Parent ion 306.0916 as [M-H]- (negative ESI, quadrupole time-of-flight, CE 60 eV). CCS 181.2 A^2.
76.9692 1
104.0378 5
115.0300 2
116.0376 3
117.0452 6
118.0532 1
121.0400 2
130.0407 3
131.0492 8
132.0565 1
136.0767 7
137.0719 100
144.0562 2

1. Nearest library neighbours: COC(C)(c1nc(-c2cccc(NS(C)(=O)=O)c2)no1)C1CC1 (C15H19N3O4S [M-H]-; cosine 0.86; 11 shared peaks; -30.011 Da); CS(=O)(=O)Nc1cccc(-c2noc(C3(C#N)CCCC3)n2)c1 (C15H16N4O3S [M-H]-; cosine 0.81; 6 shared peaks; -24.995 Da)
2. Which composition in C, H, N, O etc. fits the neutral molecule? C14H17N3O3S
3. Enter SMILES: CC(c1nc(-c2cccc(NS(C)(=O)=O)c2)no1)C1CC1
